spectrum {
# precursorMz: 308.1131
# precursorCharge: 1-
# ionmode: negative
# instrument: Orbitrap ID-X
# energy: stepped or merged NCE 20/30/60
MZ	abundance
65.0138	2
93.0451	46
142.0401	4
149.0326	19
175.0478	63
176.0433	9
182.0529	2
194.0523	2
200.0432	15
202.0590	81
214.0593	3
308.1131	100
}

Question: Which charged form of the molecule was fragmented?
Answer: [M-H]-
Question: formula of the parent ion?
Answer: C14H13F3N5-
Question: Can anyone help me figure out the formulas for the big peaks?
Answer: 202.0590 C8H7F3N3-; 200.0432 C8H5F3N3-; 175.0478 C7H6F3N2-; 149.0326 C5H4F3N2-; 93.0451 C5H5N2-
Question: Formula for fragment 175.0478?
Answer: C7H6F3N2-
Question: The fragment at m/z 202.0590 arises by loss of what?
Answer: C6H6N2
Question: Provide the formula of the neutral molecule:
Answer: C14H14F3N5
Question: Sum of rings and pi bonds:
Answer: 9
Question: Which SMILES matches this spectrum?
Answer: Cc1nc(NC2CN(c3ccccn3)C2)cc(C(F)(F)F)n1
Question: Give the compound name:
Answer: 2-methyl-N-[1-(pyridin-2-yl)azetidin-3-yl]-6-(trifluoromethyl)pyrimidin-4-amine
